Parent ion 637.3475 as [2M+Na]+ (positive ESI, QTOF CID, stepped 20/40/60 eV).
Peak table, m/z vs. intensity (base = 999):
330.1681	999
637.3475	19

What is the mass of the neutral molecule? 307.1784
Elemental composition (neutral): C17H25NO4
